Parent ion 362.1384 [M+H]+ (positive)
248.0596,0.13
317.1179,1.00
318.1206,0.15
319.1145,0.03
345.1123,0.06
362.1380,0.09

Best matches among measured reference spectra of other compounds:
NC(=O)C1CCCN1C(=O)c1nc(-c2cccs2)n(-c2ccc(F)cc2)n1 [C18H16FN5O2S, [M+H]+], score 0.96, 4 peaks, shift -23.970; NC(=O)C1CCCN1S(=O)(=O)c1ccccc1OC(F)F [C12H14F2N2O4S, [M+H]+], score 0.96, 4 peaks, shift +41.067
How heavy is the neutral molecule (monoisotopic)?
361.1306
Formula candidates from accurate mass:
C17H20ClN5O2 (+1.6 ppm), C15H24FN3O2S2 (+4.8 ppm), C16H25FNO3PS (+9.5 ppm); 84 CHNOPSFCl formulas within 10 ppm
Empirical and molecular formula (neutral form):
C17H20ClN5O2
Parent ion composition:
C17H21ClN5O2+
Main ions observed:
345.1123 C17H18ClN4O2+, 317.1179 C16H18ClN4O+, 248.0596 C12H11ClN3O+
Top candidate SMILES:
CC(C)c1nc(C(=O)N2CCCC2C(N)=O)nn1-c1ccccc1Cl
Instrument:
Bruker timsTOF Pro 2
Collision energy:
20 eV
Collision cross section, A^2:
183.5
